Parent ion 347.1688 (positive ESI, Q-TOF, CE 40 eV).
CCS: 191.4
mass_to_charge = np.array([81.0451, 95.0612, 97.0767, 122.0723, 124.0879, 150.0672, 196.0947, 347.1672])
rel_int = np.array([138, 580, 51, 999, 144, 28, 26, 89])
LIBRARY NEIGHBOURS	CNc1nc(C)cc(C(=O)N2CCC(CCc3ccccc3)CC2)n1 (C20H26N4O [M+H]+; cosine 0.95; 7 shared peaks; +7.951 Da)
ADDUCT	[M+H]+
FORMULA	C18H20F2N4O
SMILES	CNc1nc(C)cc(C(=O)N2CCC(c3ccc(F)c(F)c3)CC2)n1
NAME	4-[4-(3,4-difluorophenyl)piperidine-1-carbonyl]-N,6-dimethylpyrimidin-2-amine
